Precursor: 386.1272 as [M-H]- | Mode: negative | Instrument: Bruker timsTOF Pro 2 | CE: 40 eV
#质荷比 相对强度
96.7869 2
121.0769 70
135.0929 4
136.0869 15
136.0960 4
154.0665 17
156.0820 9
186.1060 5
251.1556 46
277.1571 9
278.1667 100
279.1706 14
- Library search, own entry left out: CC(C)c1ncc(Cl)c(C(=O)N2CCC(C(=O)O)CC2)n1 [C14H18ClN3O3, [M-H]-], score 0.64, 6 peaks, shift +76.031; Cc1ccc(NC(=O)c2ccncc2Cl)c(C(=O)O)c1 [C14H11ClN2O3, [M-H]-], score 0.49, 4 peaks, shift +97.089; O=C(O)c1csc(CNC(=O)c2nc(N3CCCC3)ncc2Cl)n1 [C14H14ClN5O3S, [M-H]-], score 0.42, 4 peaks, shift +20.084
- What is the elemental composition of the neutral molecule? C20H22ClN3O3
- Assign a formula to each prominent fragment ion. 278.1667 C18H20N3-; 156.0820 C11H10N-; 136.0869 C7H10N3-; 121.0769 C7H9N2-
- Identify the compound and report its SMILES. C(C)(C)c1ncc(Cl)c(C(=O)N2CCC(C(=O)O)(c3ccccc3)CC2)n1
